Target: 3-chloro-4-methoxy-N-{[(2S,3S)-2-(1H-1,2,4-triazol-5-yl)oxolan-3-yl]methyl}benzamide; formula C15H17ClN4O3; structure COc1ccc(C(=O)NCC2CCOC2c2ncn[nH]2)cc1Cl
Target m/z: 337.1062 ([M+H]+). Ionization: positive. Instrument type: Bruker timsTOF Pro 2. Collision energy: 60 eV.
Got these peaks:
{75.0233 -- 58 [C6H3+], 77.0392 -- 377 [C6H5+], 83.0488 -- 25 [C5H7O+], 95.0605 -- 25, 97.9923 -- 22 [C5H3Cl+], 110.9999 -- 529 [C6H4Cl+], 113.0158 -- 102 [C6H6Cl+], 122.0720 -- 112 [C6H8N3+], 125.9872 -- 603, 139.0066 -- 34, 141.0109 -- 353 [C7H6ClO+], 169.0065 -- 1000 [C8H6ClO2+]}
